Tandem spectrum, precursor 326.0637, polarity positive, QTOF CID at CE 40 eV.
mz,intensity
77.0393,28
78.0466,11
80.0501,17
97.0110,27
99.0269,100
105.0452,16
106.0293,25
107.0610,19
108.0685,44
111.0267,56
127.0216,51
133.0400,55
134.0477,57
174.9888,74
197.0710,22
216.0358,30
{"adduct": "[M+H]+", "formula": "C13H15N3O3S2", "diagnostic_ions": "77.0393 = phenyl", "smiles": "CCc1ccc(S(=O)(=O)Nc2cccc(NC(N)=O)c2)s1"}
